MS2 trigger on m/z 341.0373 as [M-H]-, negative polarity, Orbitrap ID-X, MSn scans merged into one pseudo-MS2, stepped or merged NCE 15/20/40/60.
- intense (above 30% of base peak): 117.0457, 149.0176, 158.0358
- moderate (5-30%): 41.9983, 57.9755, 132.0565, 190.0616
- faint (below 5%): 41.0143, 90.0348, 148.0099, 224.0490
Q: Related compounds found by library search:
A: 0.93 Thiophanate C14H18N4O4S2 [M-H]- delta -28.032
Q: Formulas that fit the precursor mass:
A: C13H7FN8OS (-0.5 ppm), C13H13ClFN4O2P (-0.9 ppm), C9H10ClF3N6O3 (-2.7 ppm), C12H14N4O4S2 (-3.1 ppm), C10H13F3N4O2S2 (+4.0 ppm); 66 CHNOPSFCl formulas within 5 ppm
Q: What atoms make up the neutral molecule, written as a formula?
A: C12H14N4O4S2
Q: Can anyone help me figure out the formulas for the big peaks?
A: 190.0616 C9H8N3O2-, 149.0176 C7H5N2S-, 57.9755 CNS-, 41.9983 CNO-
Q: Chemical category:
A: Benzenoids / Benzene and substituted derivatives
Q: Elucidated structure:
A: COC(=O)N=C(S)Nc1ccccc1NC(S)=NC(=O)OC
